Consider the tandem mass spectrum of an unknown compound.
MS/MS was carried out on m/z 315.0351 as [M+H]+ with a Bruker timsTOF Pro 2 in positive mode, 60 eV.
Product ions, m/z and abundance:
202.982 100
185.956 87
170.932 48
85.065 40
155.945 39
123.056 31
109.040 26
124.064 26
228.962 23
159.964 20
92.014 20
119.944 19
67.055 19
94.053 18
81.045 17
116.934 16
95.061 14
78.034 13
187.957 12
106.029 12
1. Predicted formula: C12H15BrN2O3
2. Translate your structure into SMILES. COc1cc(NC(=O)C2CCCCO2)ncc1Br
